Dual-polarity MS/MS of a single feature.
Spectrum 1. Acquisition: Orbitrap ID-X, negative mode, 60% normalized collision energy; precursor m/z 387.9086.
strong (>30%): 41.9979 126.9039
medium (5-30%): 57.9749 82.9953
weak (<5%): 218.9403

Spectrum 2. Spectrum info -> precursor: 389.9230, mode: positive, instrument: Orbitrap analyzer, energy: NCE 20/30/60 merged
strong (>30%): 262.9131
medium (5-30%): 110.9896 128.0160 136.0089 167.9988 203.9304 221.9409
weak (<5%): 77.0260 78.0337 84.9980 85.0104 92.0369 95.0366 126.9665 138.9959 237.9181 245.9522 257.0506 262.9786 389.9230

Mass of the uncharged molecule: 388.9159 from 387.9086 as [M-H]-, 388.9157 from 389.9230 as [M+H]+.
Chemical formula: C11H8IN3OS2. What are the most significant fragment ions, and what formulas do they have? from the [M-H]- precursor, 41.9979 CNO-. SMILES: O=C(NC(=S)Nc1ccc(I)cn1)c1cccs1. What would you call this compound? N-[(5-iodopyridin-2-yl)carbamothioyl]thiophene-2-carboxamide.
